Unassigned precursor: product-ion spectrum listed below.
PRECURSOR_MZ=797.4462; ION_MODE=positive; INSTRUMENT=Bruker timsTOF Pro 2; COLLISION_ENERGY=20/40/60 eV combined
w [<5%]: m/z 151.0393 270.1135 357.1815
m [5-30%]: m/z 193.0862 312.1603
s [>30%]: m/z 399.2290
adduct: [2M+H]+
formula: C23H30N2O4
smiles: COc1ccc(C(=O)Nc2cc(CN3CCOCC3)ccc2C)c(OC(C)C)c1
